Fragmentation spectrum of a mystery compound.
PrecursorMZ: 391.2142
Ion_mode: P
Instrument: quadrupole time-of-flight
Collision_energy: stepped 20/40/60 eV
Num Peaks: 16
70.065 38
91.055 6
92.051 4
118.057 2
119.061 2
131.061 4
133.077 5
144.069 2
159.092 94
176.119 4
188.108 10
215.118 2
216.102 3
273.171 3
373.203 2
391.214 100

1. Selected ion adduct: [M+H]+
2. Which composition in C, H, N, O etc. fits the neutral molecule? C23H26N4O2
3. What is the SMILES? CC(NC(=O)C1CCCN1C(=O)Cc1ccccc1)c1nc2ccccc2n1C
